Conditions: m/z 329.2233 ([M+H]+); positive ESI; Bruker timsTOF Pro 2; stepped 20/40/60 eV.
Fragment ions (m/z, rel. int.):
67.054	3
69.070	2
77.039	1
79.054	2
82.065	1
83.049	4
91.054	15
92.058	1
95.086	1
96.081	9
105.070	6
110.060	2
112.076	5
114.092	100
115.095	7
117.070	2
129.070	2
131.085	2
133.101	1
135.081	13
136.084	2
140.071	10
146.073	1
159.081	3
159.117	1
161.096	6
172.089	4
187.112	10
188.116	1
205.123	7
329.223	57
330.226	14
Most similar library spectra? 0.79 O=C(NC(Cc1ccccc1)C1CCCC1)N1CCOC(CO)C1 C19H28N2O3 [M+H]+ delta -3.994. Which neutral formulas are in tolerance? C18H33O3P (-2.2 ppm), C20H28N2O2 (+2.9 ppm), C14H30F2N2O4 (-4.1 ppm), C13H25FN8O (+7.6 ppm); 19 CHNOPSFCl formulas within 10 ppm. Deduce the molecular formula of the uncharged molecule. C20H28N2O2. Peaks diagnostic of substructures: 91.054 = benzyl/tropylium. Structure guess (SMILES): c1cccc(C2CCCCC2CNC(=O)N2CC3COCC3C2)c1. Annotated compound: (3aR,6aS)-N-[(2-phenylcyclohexyl)methyl]-hexahydro-1H-furo[3,4-c]pyrrole-5-carboxamide.
